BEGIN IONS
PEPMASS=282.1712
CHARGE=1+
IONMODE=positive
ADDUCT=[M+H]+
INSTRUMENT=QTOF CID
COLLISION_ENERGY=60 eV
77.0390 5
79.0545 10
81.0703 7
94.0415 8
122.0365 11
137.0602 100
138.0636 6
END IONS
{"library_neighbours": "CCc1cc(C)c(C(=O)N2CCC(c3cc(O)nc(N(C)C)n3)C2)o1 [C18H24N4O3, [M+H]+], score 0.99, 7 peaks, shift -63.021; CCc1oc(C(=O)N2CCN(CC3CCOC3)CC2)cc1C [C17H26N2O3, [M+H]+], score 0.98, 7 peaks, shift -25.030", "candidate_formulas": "C8H23N7O2S (+1.9 ppm), C15H23NO4 (+4.3 ppm), C9H24N5O3P (+8.0 ppm), C16H24FNS (+9.2 ppm); 14 CHNOPSFCl formulas within 10 ppm", "formula": "C15H23NO4", "rdbe": "5", "groups": "carboxylic acid; amide; furan", "smiles": "CCc1cc(C)c(C(=O)NCC(CC)(CC)C(=O)O)o1"}
